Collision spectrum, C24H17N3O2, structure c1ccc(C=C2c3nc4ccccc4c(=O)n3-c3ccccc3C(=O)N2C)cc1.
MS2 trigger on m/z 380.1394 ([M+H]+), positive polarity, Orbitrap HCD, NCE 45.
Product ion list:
dominant: m/z 91.0539 [C7H7+] / 132.0805 [C9H10N+]
intermediate: m/z 323.1183 [C22H15N2O+]
minor: m/z 146.0235 / 321.1028 [C22H13N2O+]
